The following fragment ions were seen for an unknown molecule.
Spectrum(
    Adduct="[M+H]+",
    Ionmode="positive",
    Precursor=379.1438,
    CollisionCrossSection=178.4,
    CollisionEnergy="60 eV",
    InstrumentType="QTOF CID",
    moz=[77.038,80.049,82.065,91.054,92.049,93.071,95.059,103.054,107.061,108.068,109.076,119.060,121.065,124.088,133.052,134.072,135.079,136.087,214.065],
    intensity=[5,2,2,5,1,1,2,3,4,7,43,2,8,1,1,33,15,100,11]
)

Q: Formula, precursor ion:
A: C17H23N4O4S+
Q: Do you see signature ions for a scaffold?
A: 91.054 = benzyl/tropylium, 77.038 = phenyl
Q: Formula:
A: C17H22N4O4S
Q: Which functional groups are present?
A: amide; phenol; sulfonamide; benzene ring; pyrazole
Q: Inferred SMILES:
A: Cn1ncc2c1CCN(S(C)(=O)=O)C2C(=O)NCCc1cccc(O)c1
